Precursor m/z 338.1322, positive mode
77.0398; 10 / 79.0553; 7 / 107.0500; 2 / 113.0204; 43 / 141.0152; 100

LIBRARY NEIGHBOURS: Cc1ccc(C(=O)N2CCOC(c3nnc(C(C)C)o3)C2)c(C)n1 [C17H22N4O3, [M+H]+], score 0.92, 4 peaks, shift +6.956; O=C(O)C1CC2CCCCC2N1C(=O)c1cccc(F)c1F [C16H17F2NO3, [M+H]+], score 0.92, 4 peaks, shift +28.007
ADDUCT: [M+H]+
NEUTRAL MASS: 337.1238
CANDIDATE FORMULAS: C10H23Cl2F2N5O (+0.4 ppm), C15H22ClF2NO3 (-2.1 ppm), C16H17F2N3O3 (+3.3 ppm), C19H16FN3O2 (+6.7 ppm), C10H22ClF2N3O5 (+9.8 ppm); 58 CHNOPSFCl formulas within 10 ppm
FORMULA: C16H17F2N3O3
FRAGMENTS: 141.0152 C7H3F2O+; 113.0204 C6H3F2+
SMILES: Cc1noc(C2CC(O)C(CNC(=O)c3ccc(F)cc3F)C2)n1
INSTRUMENT: Bruker timsTOF Pro 2
COLLISION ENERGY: 60 eV
